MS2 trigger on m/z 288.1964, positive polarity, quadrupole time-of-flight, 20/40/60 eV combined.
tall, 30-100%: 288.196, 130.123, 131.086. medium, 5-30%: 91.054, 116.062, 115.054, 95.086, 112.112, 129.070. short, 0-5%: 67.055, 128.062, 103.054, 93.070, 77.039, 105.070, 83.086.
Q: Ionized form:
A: [M+H]+
Q: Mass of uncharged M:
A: 287.1885
Q: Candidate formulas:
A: C18H25NO2 (+2.1 ppm), C8H23F2N7O2 (+3.5 ppm), C15H29NO2S (-9.7 ppm); 8 CHNOPSFCl formulas within 10 ppm
Q: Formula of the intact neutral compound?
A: C18H25NO2
Q: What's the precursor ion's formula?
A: C18H26NO2+
Q: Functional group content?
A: amide, alcohol, benzene ring, piperidine
Q: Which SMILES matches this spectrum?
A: CC1CC(CO)CCN1C(=O)Cc1cccc(C2CC2)c1
